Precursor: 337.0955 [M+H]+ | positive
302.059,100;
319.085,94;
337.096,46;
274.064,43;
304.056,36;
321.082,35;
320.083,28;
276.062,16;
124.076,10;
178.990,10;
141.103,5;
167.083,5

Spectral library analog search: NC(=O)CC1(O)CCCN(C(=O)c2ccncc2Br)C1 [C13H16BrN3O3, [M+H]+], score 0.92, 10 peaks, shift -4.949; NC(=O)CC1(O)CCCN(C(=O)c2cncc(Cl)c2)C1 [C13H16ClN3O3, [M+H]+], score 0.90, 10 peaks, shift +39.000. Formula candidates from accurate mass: C16H17ClN2O4 (+1.6 ppm), C10H21FO9S (-2.4 ppm), C13H24Cl2F2OS (-3.2 ppm); 95 CHNOPSFCl formulas within 10 ppm. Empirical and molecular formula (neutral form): C16H17ClN2O4. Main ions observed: 319.085 C16H16ClN2O3+; 302.059 C16H13ClNO3+; 274.064 C15H13ClNO2+; 178.990 C9H4ClO2+; 141.103 C7H13N2O+; 124.076 C7H10NO+. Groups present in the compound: amide; alcohol; benzene ring; piperidine; furan; aryl chloride. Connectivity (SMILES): OC1(CC(N)=O)CCCN(C(=O)c2cc3cc(Cl)ccc3o2)C1. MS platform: Bruker timsTOF Pro 2. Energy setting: 20 eV. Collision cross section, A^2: 177.2.
